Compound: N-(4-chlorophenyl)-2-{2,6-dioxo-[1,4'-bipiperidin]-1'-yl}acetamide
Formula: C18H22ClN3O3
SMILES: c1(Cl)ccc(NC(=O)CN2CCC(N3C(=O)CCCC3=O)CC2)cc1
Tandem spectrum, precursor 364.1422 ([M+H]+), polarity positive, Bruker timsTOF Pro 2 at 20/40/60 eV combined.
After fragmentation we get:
70.0654[6]
96.0815[11]
138.0922[8]
152.0714[4]
166.0871[46]
180.1026[7]
209.1291[100]
364.1428[73]
Collision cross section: 195.3
